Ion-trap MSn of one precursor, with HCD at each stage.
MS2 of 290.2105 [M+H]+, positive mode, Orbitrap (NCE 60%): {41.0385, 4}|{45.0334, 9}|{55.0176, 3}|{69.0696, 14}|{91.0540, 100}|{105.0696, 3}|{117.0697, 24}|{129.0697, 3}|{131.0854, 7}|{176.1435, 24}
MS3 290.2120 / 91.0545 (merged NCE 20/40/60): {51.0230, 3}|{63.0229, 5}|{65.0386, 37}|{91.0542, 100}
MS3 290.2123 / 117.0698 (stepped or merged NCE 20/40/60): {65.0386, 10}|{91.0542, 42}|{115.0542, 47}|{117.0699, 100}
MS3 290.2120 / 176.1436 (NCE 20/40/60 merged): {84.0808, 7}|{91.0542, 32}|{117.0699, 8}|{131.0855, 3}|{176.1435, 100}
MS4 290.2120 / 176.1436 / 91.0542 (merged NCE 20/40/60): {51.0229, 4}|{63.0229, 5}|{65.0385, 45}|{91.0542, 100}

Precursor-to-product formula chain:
C18H28NO2+, minus C11H21NO2 gives C7H7+
C18H28NO2+, minus C9H19NO2 gives C9H9+
C18H28NO2+, minus C6H10O2 gives C12H18N+, minus C5H11N gives C7H7+
MolecularFormula: C18H27NO2
Structure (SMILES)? CC(C)C(O)CC(=O)N1CCC(Cc2ccccc2)CC1
